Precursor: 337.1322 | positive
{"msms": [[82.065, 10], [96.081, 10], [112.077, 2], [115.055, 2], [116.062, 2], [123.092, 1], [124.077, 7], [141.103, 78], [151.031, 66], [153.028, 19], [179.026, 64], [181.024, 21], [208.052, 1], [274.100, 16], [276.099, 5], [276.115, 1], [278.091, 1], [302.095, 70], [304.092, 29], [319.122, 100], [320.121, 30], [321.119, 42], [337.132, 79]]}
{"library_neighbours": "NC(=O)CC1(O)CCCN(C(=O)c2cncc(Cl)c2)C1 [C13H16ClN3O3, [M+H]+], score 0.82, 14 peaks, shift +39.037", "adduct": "[M+H]+", "candidate_formulas": "C16H13FN8 (+0.6 ppm), C15H20N4O3S (-2.0 ppm), C17H21ClN2O3 (+2.5 ppm), C15H17F5N2O (-3.5 ppm), C14H22ClF5O (-9.0 ppm); 66 CHNOPSFCl formulas within 10 ppm", "formula": "C17H21ClN2O3", "precursor_ion": "C17H22ClN2O3+", "smiles": "C1CCC(O)(CC(N)=O)CN1C(=O)C1(c2cccc(Cl)c2)CC1", "name": "2-{1-[1-(3-chlorophenyl)cyclopropanecarbonyl]-3-hydroxypiperidin-3-yl}acetamide", "instrument": "Bruker timsTOF Pro 2", "collision_energy": "20 eV", "ccs": "175.2"}
